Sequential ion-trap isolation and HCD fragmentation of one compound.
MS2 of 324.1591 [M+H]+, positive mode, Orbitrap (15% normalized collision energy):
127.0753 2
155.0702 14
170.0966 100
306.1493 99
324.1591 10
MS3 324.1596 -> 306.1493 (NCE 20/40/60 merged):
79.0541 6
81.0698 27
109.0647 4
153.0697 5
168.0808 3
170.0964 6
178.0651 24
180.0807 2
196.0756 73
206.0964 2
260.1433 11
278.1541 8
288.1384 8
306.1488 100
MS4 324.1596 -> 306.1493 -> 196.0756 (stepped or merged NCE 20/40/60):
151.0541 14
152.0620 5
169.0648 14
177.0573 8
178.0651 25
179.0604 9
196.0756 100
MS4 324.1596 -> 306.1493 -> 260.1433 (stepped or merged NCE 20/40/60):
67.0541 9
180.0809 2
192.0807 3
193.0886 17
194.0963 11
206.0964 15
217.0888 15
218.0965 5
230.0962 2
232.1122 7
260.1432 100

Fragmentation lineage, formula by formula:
C20H22NO3+ -(H2O)-> C20H20NO2+ -(C7H10O)-> C13H10NO+
C20H22NO3+ -(H2O)-> C20H20NO2+ -(CH2O2)-> C19H18N+
Question: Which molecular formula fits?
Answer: C20H21NO3
Question: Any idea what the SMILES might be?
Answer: O=C(O)C1CCCCC1C(=O)Nc1ccccc1-c1ccccc1
